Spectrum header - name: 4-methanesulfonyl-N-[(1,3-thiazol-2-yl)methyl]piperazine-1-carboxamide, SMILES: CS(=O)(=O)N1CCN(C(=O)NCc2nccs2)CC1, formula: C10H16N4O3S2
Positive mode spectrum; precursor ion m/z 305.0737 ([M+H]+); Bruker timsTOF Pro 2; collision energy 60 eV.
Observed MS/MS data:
strong (>30%): 98.0066 [C4H4NS+]
medium (5-30%): 113.0716 [C5H9N2O+] 85.0769 [C4H9N2+]
weak (<5%): 87.0924 [C4H11N2+]
